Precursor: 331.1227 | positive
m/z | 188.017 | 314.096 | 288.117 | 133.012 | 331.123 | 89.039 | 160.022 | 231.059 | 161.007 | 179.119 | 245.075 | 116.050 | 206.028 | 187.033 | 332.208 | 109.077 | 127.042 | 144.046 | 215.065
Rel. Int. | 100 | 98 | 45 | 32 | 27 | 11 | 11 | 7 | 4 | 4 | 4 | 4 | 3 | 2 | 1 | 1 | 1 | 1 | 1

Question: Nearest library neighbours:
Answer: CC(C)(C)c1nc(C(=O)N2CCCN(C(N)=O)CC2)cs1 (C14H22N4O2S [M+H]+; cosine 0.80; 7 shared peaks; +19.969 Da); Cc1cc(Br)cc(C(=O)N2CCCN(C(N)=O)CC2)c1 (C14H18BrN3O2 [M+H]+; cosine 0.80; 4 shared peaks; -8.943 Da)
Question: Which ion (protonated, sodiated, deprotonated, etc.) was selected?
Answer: [M+H]+
Question: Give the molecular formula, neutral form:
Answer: C16H18N4O2S
Question: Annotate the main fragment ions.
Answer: 314.096 C16H16N3O2S+; 288.117 C15H18N3OS+; 245.075 C13H13N2OS+; 231.059 C12H11N2OS+; 188.017 C10H6NOS+; 160.022 C9H6NS+
Question: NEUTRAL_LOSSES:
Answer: H3N (ammonia) to 314.096; CHNO (isocyanic acid) to 288.117
Question: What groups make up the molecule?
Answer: amide, urea, benzene ring, thiazole
Question: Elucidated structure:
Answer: NC(=O)N1CCCN(C(=O)c2ncsc2-c2ccccc2)CC1
Question: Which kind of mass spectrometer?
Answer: Bruker timsTOF Pro 2
Question: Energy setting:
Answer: 20/40/60 eV combined
Question: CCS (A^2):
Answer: 171.5
